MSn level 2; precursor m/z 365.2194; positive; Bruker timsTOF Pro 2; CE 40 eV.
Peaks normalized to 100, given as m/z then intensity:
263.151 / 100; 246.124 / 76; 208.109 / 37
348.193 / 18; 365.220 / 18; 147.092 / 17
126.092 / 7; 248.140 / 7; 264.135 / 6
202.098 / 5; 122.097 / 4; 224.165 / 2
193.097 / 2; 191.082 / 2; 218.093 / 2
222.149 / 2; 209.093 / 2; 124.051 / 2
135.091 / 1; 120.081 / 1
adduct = [M+H]+
neutral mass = 364.2111
fragments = 348.193 C18H26N3O4+, 264.135 C13H18N3O3+, 263.151 C13H19N4O2+, 248.140 C13H18N3O2+, 246.124 C13H16N3O2+, 208.109 C10H14N3O2+, 147.092 C9H11N2+, 126.092 C7H12NO+
neutral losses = H3N (ammonia) to 348.193
formula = C18H28N4O4
groups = amide, tertiary amine, piperidine, pyrazole
smiles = NC(=O)c1cc2n(n1)CC1(CCN(CCOCC3CCCO3)CC1)OC2
